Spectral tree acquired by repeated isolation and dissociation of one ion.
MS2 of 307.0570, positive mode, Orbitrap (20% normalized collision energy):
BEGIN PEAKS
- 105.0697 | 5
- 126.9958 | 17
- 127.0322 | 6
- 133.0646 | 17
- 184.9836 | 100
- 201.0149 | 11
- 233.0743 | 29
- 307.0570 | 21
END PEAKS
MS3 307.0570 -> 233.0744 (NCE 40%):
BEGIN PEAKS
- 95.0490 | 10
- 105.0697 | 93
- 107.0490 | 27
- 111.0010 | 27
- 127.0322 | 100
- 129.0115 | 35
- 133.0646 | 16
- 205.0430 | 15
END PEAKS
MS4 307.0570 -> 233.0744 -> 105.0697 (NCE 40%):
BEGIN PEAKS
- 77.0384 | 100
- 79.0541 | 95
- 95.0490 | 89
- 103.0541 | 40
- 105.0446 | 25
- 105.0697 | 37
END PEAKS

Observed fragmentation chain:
C14H15N2O2S2+ -(C2H2OS)-> C12H13N2OS+ -(C4H4N2OS)-> C8H9+
Adduct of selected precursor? [M+H]+
Formula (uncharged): C14H14N2O2S2
SMILES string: CCOc1ccccc1C1SCC(=O)N1c1nccs1
Can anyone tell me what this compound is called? 2-(2-ethoxyphenyl)-3-(1,3-thiazol-2-yl)-1,3-thiazolidin-4-one
